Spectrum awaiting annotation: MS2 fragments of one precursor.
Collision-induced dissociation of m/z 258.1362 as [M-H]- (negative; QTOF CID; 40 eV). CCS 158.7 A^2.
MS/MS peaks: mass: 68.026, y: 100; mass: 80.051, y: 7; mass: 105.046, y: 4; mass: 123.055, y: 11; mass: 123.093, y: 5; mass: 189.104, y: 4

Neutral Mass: 259.1433
Precursor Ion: C13H16N5O-
Fragments: 189.104 C11H13N2O-, 123.093 C7H11N2-, 123.055 C6H7N2O-, 105.046 C6H5N2-, 80.051 C5H6N-, 68.026 C2H2N3-
Formula: C13H17N5O
Rdbe: 8
Groups: amide; pyrrolidine
Smiles: Cc1cc[nH]c1C(=O)N1CCCC1Cn1ccnn1
